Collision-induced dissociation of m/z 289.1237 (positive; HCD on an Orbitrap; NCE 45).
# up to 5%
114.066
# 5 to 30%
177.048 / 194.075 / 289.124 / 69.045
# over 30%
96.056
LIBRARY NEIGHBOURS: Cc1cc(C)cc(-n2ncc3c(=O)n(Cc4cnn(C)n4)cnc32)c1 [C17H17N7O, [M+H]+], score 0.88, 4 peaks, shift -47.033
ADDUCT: [M+H]+
NEUTRAL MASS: 288.1157
FORMULA: C13H16N6S
SMILES: c1(CNc2nc(C)nc3sc(CC)cc23)cnn(C)n1
NAME: 6-ethyl-2-methyl-N-[(2-methyl-2H-1,2,3-triazol-4-yl)methyl]thieno[2,3-d]pyrimidin-4-amine
